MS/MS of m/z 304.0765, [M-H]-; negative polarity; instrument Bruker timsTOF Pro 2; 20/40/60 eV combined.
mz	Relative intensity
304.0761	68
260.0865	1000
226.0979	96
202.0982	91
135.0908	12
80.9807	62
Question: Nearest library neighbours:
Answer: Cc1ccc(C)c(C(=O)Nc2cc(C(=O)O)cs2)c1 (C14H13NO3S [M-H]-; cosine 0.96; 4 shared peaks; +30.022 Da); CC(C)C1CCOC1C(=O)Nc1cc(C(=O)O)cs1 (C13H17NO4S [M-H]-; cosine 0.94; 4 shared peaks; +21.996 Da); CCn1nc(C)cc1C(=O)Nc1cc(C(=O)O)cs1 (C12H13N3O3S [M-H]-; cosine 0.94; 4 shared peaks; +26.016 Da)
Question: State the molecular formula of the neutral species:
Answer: C14H15N3O3S
Question: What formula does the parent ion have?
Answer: C14H14N3O3S-
Question: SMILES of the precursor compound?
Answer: O=C(O)c1csc(NC(=O)c2ccn(C3CCCC3)n2)c1
